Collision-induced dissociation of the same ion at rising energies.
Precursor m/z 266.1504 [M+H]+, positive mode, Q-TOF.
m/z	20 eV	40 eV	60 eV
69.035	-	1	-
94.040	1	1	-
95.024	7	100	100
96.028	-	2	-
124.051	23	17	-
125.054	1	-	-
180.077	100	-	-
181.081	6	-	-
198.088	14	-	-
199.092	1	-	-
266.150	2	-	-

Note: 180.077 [C8H10N3O2+] is the top peak at low CE, replaced by 95.024 [C4H3N2O+] once the energy is high.
1. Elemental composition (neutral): C13H19N3O3
2. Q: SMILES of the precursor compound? CC(CNC(=O)c1ccnn1C1CCCC1)C(=O)O
